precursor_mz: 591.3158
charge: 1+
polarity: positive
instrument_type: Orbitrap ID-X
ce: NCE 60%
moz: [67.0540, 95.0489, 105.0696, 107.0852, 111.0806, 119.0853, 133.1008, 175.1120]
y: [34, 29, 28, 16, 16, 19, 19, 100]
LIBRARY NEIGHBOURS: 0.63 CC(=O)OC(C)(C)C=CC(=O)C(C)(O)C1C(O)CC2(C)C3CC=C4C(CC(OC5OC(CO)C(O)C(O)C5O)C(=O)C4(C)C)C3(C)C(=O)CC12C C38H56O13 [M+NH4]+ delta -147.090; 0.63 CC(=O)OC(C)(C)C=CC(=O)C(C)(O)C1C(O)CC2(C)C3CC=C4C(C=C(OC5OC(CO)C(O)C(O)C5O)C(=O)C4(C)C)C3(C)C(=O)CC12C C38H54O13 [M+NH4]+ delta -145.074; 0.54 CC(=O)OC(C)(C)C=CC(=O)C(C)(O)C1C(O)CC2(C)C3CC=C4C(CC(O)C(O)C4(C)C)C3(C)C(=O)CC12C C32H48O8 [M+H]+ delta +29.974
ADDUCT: [M+H]+
NEUTRAL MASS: 590.3091
FORMULA: C32H46O10
CLASS: Triterpenoids
SMILES: O=C(O)CC1C(C(C)(C)C(=O)O)=CCC2C1(C)C(=O)CC1(C)C(C(C)(O)C(=O)C=CC(C)(C)OC(C)=O)C(O)CC21C
